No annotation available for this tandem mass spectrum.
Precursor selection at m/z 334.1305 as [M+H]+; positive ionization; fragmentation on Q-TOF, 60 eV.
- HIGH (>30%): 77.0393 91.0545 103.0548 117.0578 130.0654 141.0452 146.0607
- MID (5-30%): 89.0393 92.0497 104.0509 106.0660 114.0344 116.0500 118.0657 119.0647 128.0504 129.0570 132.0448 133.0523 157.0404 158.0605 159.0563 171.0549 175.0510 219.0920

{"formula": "C18H15N5O2", "smiles": "Cc1cccc(-n2cc(C(=O)Nc3ccc4c(c3)C(=O)NC4)nn2)c1", "name": "1-(3-methylphenyl)-N-(3-oxo-2,3-dihydro-1H-isoindol-5-yl)-1H-1,2,3-triazole-4-carboxamide"}
